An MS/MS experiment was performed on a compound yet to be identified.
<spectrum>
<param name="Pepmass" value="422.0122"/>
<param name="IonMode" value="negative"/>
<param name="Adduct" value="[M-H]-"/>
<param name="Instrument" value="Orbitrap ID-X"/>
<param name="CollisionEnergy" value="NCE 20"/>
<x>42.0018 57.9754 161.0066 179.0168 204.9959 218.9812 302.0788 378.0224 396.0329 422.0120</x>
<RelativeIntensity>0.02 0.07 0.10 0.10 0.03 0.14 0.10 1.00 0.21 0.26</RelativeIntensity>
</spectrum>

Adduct [M-H]- -> M = 422.0122 + 1.0073 = 423.0195 Da
Mass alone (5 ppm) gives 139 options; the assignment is C19H12F3NO3S2, error -3.8 ppm, RDBE 13.
Consistent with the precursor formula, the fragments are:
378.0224 C18H11F3NOS2-, loss of carbon dioxide (CO2)
302.0788 C17H11F3NO-, loss of C2O2S2
179.0168 C9H7O2S-, loss of C10H4F3NOS
161.0066 C9H5OS-, loss of C10H6F3NO2S
57.9754 CNS-, loss of C18H11F3O3S
The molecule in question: CY-09 (C19H12F3NO3S2), SMILES O=C(O)c1ccc(C=C2SC(=S)N(Cc3cccc(C(F)(F)F)c3)C2=O)cc1.
